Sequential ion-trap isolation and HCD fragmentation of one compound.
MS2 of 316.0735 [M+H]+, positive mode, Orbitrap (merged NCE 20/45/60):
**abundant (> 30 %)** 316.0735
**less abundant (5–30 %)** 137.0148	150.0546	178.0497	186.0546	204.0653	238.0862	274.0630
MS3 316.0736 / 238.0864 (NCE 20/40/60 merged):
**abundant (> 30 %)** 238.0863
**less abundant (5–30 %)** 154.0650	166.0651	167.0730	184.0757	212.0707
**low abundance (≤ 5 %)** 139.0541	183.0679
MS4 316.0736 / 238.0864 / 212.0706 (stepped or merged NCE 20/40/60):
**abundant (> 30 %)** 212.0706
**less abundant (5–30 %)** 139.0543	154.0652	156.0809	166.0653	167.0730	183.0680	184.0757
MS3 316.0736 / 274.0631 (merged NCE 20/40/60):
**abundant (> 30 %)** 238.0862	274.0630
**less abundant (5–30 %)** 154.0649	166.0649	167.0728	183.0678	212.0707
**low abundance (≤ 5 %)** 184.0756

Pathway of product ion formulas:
C17H15ClNO3+, minus C2H3ClO gives C15H12NO2+, minus C2H2 gives C13H10NO2+
C17H15ClNO3+, minus C2H2O gives C15H13ClNO2+
Neutral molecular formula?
C17H14ClNO3
Identify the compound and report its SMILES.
O=C1CC(c2ccccc2Cl)c2cc3c(cc2N1)OCCO3
